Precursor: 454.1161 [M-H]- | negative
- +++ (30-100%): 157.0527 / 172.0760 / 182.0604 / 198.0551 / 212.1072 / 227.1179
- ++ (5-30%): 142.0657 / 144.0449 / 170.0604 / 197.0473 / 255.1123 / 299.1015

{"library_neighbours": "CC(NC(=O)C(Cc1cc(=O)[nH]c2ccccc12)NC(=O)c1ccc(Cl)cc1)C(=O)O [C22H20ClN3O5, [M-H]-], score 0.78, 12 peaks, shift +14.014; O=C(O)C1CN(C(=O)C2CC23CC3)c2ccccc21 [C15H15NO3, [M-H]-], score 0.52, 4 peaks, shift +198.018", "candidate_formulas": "C30H15F2N3 (-0.1 ppm), C23H22ClN3O5 (-3.1 ppm), C21H23F2NO6S (+4.3 ppm); 142 CHNOPSFCl formulas within 5 ppm", "formula": "C23H22ClN3O5", "smiles": "CCC(NC(=O)C(Cc1cc(=O)[nH]c2ccccc12)NC(=O)c1ccc(Cl)cc1)C(=O)O", "instrument": "Orbitrap ID-X, MSn scans merged into one pseudo-MS2", "collision_energy": "NCE 20/30/40/60 merged"}
